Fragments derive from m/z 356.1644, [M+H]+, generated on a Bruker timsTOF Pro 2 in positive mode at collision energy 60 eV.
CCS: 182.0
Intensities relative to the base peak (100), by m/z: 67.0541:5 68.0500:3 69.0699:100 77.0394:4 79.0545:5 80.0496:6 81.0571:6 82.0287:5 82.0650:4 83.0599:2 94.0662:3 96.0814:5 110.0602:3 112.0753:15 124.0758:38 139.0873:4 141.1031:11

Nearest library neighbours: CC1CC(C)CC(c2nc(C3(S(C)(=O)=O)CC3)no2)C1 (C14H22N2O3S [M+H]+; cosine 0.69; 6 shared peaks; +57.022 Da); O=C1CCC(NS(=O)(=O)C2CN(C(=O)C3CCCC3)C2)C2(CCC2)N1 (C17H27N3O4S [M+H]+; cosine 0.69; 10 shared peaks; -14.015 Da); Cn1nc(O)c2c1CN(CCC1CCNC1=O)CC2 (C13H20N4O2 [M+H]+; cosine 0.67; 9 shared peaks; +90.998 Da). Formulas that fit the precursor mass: C16H25N3O4S (+1.5 ppm), C19H24F3NS (-2.9 ppm), C15H28Cl2FN3O (-6.3 ppm); 57 CHNOPSFCl formulas within 10 ppm. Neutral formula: C16H25N3O4S. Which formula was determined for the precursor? C16H26N3O4S+. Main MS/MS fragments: 141.1031 C7H13N2O+, 124.0758 C7H10NO+, 112.0753 C6H10NO+, 96.0814 C6H10N+, 81.0571 C5H7N+, 80.0496 C5H6N+, 69.0699 C5H9+, 67.0541 C5H7+. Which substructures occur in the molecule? amide; sulfonamide. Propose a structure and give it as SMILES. CC(C)c1cc(CNS(=O)(=O)C2CN(C(=O)C3CCCC3)C2)on1.
